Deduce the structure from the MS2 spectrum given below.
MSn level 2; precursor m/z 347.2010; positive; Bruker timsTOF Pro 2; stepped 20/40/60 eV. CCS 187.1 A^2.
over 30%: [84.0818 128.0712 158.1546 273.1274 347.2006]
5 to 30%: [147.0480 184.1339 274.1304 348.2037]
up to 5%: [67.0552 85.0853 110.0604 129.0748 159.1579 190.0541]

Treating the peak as [M+H]+ leaves a neutral of 347.2010 - 1.0073 = 346.1937 Da.
The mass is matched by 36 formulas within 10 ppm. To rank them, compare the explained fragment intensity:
C16H30N2O4S +3.2 ppm, 59%
C14H24F2N6O2 +2.4 ppm, 43%
C15H28FN4O2P +1.0 ppm, 38%
C13H26N6O5 -7.9 ppm, 38%
C16H27FN2O5 +9.6 ppm, 38%
C16H30N2O4S (+3.2 ppm, RDBE 3) gives the best fit to the product ions.
Main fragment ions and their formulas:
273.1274 C12H21N2O3S+, loss of C4H10O
184.1339 C10H18NO2+, loss of C6H13NO2S
158.1546 C9H20NO+, loss of C7H11NO3S
147.0480 C6H11O2S+, loss of C10H20N2O2
128.0712 C6H10NO2+, loss of C10H21NO2S
84.0818 C5H10N+, loss of C11H21NO4S; tetrahydropyridinium (piperidine type)
67.0552 C5H7+, loss of C11H24N2O4S
Fragment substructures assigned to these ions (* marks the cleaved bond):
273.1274 *C1CCN(C(=O)NCC2(CS(C)(=O)=O)CC2)CC1
184.1339 *C(=O)N1CCC(OCC(C)C)CC1
158.1546 *N1CCC(OCC(C)C)CC1
147.0480 *CC1(CS(C)(=O)=O)CC1
Taken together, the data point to C1(CNC(=O)N2CCC(OCC(C)C)CC2)(CS(C)(=O)=O)CC1 (C16H30N2O4S).
